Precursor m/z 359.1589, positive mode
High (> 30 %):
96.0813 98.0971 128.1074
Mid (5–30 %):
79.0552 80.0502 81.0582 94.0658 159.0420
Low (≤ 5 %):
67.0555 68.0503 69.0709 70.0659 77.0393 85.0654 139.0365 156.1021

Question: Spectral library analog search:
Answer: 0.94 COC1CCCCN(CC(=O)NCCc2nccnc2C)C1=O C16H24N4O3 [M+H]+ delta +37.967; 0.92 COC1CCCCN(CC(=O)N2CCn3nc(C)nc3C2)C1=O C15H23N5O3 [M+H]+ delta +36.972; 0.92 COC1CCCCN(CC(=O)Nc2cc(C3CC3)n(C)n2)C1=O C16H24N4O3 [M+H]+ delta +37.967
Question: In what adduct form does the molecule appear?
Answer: [M+H]+
Question: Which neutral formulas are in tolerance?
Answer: C17H21F3N2O3 (+3.3 ppm), C12H28ClN4O4P (-5.7 ppm), C16H29ClF2O2S (-8.0 ppm), C12H24F2N4O4S (+8.4 ppm); 73 CHNOPSFCl formulas within 10 ppm
Question: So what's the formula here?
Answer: C17H21F3N2O3
Question: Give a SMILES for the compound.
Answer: O=C(CN1CCCCC(OC)C1=O)NCCc1ccc(F)c(F)c1F
Question: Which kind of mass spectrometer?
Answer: Bruker timsTOF Pro 2
Question: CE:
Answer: 60 eV
Question: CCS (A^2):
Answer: 173.7
